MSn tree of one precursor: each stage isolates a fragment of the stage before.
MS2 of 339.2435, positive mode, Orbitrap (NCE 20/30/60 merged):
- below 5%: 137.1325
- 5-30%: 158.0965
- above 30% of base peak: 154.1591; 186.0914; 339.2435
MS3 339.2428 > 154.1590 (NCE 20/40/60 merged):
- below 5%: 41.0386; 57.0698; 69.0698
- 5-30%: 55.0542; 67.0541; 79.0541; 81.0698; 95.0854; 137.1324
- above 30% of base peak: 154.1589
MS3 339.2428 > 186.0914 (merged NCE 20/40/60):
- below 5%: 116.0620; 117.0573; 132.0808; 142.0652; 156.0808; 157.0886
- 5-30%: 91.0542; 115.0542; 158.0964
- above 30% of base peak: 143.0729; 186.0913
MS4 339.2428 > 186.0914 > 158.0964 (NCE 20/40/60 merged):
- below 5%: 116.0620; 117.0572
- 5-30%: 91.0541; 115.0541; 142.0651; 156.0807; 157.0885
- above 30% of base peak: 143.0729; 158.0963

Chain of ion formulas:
C22H31N2O+ -(C12H11NO)-> C10H20N+
C22H31N2O+ -(C10H19N)-> C12H12NO+ -(CO)-> C11H12N+
- Which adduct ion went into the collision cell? [M+H]+
- Composition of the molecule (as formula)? C22H30N2O
- Write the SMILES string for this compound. Cc1[nH]c2c(C)cccc2c(=O)c1CN1CC2(C)CC1CC(C)(C)C2
